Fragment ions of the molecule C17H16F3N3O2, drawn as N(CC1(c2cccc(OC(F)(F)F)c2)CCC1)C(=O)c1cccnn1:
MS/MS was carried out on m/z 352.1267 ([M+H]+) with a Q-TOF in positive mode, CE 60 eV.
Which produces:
strong (>30%): 109.0453 175.0371 [C8H6F3O+]
medium (5-30%): 68.9956 [CF3+] 79.0300 81.0457 83.0300 107.0247 115.0548 [C9H7+] 128.0626 130.0655
weak (<5%): 89.0394 103.0547 106.0408 124.0510 [C5H6N3O+] 129.0642 133.0454
CCS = 175.2
